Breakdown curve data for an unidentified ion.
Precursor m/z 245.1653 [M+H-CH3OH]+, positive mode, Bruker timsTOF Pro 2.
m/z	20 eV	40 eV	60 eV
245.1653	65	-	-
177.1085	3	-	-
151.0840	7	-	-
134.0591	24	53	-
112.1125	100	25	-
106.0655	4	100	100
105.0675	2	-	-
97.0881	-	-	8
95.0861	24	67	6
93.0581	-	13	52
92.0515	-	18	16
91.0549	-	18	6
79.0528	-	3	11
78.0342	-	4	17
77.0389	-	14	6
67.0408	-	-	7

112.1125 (C7H14N+) dominates at low energy and 106.0655 (C7H8N+) at high energy.
1. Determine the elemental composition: C16H24N2O2
2. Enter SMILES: COC1(C)CC(NC(=O)CCc2cccnc2)C1(C)C
